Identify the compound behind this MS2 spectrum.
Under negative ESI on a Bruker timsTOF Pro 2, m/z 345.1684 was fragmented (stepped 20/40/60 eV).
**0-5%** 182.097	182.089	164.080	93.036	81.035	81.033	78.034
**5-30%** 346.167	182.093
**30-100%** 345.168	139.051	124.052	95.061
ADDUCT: [M-H]-
FORMULA: C16H22N6O3
SMILES: C1C(CNc2nccn(C)c2=O)OCCN1C(=O)c1cc(CC)n[nH]1
